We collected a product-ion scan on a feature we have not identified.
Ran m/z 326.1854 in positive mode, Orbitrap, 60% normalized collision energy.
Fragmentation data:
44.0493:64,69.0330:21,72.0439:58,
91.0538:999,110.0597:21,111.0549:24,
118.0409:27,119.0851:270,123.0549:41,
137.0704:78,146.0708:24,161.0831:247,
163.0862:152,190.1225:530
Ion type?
[M+H]+
Calc. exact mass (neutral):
325.1790
Determine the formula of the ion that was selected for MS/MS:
C19H24N3O2+
Which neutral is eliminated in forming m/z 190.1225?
C7H8N2O
Which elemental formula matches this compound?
C19H23N3O2
Please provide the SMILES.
c1ccccc1C(CC)C(=O)NCCn1cnc(C2CC2)cc1=O
